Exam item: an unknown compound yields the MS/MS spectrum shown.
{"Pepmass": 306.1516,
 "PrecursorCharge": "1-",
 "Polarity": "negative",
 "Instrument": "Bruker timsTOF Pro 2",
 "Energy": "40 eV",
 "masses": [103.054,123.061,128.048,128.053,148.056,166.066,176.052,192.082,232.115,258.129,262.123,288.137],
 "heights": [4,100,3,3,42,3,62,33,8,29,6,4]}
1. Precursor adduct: [M-H]-
2. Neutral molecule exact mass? 307.1584
3. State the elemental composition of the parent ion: C17H21FNO3-
4. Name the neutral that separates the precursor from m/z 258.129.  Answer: CH4O2
5. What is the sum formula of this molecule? C17H22FNO3
6. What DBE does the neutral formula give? 7
7. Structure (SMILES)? c1(F)cc(C)c(C(=O)NC2CC(O)C23CCOCC3)c(C)c1
8. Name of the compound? 4-fluoro-N-[(1R,3R)-3-hydroxy-7-oxaspiro[3.5]nonan-1-yl]-2,6-dimethylbenzamide
